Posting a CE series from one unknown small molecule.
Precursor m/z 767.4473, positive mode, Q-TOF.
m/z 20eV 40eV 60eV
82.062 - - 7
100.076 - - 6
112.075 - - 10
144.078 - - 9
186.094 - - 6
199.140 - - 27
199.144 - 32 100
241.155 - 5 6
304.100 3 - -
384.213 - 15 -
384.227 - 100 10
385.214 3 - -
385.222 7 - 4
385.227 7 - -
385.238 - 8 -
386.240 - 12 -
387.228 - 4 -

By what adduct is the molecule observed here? [2M+H]+. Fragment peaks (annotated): 384.227 C22H30N3O3+, 199.144 C10H19N2O2+. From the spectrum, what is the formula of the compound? C22H29N3O3. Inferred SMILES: Cc1ccc2[nH]cc(CCC(=O)N3CC(C)C(C(=O)N4CCOCC4)C3)c2c1.
